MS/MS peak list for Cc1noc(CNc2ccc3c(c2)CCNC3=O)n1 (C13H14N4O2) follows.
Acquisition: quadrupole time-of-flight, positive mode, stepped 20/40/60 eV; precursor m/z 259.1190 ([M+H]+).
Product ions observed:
mass=77.039, height=6 = C6H5+
mass=91.055, height=10 = C7H7+
mass=103.054, height=6 = C8H7+
mass=117.058, height=14 = C8H7N+
mass=118.066, height=12 = C8H8N+
mass=119.073, height=11 = C8H9N+
mass=129.058, height=6 = C9H7N+
mass=130.066, height=13 = C9H8N+
mass=132.080, height=13 = C9H10N+
mass=146.060, height=10 = C9H8NO+
mass=147.068, height=6
mass=147.092, height=9 = C9H11N2+
mass=157.077, height=13 = C10H9N2+
mass=158.073, height=6 = C9H8N3+
mass=175.087, height=100 = C10H11N2O+
mass=259.120, height=65 = C13H15N4O2+
CCS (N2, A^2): 162.6
